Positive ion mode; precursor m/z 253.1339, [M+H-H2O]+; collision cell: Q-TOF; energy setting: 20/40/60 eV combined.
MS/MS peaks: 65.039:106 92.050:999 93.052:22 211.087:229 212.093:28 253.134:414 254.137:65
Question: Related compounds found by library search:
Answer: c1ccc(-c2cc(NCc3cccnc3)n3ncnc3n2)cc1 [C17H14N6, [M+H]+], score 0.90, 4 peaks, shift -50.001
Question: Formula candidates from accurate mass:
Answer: C8H20ClFN6O (+0.3 ppm), C16H18N2O2 (+1.3 ppm), C13H22ClF3 (+3.6 ppm), C15H23ClO2 (-5.4 ppm), C10H23ClN2O4 (+9.5 ppm); 20 CHNOPSFCl formulas within 10 ppm
Question: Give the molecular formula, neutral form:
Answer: C16H18N2O2
Question: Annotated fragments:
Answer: 211.087 C13H11N2O+; 92.050 C6H6N+; 65.039 C5H5+
Question: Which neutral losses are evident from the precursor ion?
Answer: C3H6 (propene) to 211.087
Question: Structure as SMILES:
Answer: c1cc(C(=O)NCc2ccccn2)ccc1OC(C)C
